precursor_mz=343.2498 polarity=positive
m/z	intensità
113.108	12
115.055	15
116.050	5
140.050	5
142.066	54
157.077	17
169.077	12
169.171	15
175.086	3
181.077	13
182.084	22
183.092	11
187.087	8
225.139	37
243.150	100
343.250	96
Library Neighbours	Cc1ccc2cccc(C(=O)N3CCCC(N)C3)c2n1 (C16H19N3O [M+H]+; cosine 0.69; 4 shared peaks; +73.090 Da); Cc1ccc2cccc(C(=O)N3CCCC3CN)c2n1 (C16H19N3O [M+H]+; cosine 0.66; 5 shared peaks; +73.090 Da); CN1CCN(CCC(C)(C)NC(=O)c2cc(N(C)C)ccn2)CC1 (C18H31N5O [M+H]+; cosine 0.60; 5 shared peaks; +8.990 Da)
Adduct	[M+H]+
Candidate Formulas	C20H30N4O (+1.6 ppm), C17H31FN4O2 (-1.7 ppm), C15H30F4N4 (+5.4 ppm), C19H34O5 (+5.5 ppm); 14 CHNOPSFCl formulas within 10 ppm
Formula	C20H30N4O
Fragments	243.150 C15H19N2O+; 225.139 C15H17N2+; 182.084 C12H10N2+; 157.077 C10H9N2+; 142.066 C10H8N+
Smiles	CC(C)C(CNc1nc2ccccc2cc1CO)N1CCN(C)CC1
Instrument	Bruker timsTOF Pro 2
Collision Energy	stepped 20/40/60 eV
Ccs	181.9
